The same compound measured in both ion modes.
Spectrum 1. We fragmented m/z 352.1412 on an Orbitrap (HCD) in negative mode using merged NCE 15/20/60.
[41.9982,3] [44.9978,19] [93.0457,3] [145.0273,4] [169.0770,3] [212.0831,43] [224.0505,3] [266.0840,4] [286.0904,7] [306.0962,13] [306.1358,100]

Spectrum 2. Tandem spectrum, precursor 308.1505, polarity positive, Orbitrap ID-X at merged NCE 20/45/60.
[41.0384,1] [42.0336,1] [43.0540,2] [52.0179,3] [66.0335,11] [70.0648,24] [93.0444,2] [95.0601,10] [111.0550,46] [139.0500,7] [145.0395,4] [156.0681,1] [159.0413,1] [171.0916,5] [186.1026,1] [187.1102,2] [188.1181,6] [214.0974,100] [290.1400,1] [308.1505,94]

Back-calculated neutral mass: 307.1430 from 352.1412 as [M+HCOO]-; 307.1432 from 308.1505 as [M+H]+.
Formula	C17H17N5O
Fragments	from the [M+HCOO]- precursor, 306.1358 C17H16N5O-; 212.0831 C12H10N3O-; 169.0770 C11H9N2-
Smiles	c1cc(NC(=O)c2cnc(C)cn2)cc(-c2nc(C)c(C)[nH]2)c1
